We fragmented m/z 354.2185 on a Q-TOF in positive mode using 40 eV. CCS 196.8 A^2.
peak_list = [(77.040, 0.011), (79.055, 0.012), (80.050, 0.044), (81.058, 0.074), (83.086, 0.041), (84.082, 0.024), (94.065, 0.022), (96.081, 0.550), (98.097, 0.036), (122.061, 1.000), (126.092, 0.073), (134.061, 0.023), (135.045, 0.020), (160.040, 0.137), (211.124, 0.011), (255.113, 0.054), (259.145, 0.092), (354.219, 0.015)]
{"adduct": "[M+H]+", "neutral_mass": "353.2103", "candidate_formulas": "C21H27N3O2 (+2.5 ppm), C20H32ClNO2 (-2.6 ppm), C16H28ClN7 (+5.0 ppm), C16H33FNO4P (-5.4 ppm); 30 CHNOPSFCl formulas within 10 ppm", "formula": "C21H27N3O2", "smiles": "n1(C)c(C)ccc1C(=O)Nc1ccc(C(=O)N2CCCC(C)C2)cc1C"}
